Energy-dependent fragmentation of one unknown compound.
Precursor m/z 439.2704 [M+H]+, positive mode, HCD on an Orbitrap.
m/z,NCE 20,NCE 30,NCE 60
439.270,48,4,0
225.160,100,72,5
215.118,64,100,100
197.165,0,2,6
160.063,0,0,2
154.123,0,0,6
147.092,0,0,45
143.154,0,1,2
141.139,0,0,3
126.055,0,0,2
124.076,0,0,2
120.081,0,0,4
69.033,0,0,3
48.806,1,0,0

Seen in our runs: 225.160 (C12H21N2O2+) tops the low-energy scan, 215.118 (C13H15N2O+) tops the high-energy scan.
Formula	C25H34N4O3
Smiles	CCCCN1CCN(C(=O)C2CC(=O)N(c3ccc4c(c3)CCN4C(=O)C3CC3)C2)CC1
Name	4-(4-BUTYLPIPERAZINE-1-CARBONYL)-1-(1-CYCLOPROPANECARBONYL-2,3-DIHYDRO-1H-INDOL-5-YL)PYRROLIDIN-2-ONE
